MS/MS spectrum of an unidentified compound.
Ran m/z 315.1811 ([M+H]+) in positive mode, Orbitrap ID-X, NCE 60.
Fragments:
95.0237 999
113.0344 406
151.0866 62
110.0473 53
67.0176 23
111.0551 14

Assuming [M+H]+, what neutral mass results? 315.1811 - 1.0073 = 314.1738 Da.
16 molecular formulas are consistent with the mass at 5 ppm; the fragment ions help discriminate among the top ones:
C12H23ClN8 +1.3 ppm, 72%
C17H22N4O2 -1.4 ppm, 100%
C8H24FN8O2P -1.8 ppm, 3%
C10H19FN10O +3.5 ppm, 74%
C11H28Cl2N6 -4.5 ppm, 72%
best_formula=C17H22N4O2 ppm_error=-1.4 rdbe=9
Proposed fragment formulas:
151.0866 C8H11N2O+, loss of C9H12N2O
110.0473 C5H6N2O+, loss of C12H17N2O
95.0237 C4H3N2O+, loss of C13H20N2O
Solution: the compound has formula C17H22N4O2 and SMILES CCC(CC)n1nccc1C(=O)N1CC(C)Oc2ncccc21.
Isomers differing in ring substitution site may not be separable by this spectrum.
